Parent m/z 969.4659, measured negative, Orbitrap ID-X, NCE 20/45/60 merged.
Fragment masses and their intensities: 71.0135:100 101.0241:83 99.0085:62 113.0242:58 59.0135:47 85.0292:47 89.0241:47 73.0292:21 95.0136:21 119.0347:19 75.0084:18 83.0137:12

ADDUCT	[M-H]-
NEUTRAL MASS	970.4773
PRECURSOR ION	C48H73O20-
FRAGMENTS	101.0241 C4H5O3-; 99.0085 C4H3O3-; 71.0135 C3H3O2-
DIAGNOSTIC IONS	113.0242 = hexuronic-acid or hexose ring fragment; 59.0135 = acetate or sugar cross-ring ion
FORMULA	C48H74O20
RDBE	12
CLASS	Terpene glycosides
GROUPS	carboxylic acid; alcohol; glycoside
SMILES	CC1(C)CC2C3=CCC4C5(C)CCC(OC6OC(C(=O)O)C(O)C(O)C6OC6OC(CO)C(O)C(O)C6O)C(C)(C)C5CCC4(C)C3(C)C=CC2(C(=O)O)CC1OC1OC(CO)C(O)C(O)C1O
